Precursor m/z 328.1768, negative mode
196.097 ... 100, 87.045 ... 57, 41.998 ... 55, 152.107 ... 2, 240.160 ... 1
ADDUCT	[M-H]-
CANDIDATE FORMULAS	C12H23F4N5O (+0.6 ppm), C16H27NO6 (+0.7 ppm), C11H28ClN5O4 (+3.3 ppm), C10H28N5O5P (+3.9 ppm), C15H22F3N5 (+4.1 ppm); 15 CHNOPSFCl formulas within 5 ppm
FORMULA	C16H27NO6
PRECURSOR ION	C16H26NO6-
FRAGMENTS	196.097 C10H14NO3-, 87.045 C4H7O2-, 41.998 CNO-
CLASS	Amino acids, peptides, and analogues
SMILES	CC(OC(=O)NCC1(CC(=O)O)CCCCC1)OC(=O)C(C)C
NAME	Gabapentin enacarbil
INSTRUMENT	Orbitrap ID-X
COLLISION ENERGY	NCE 20%
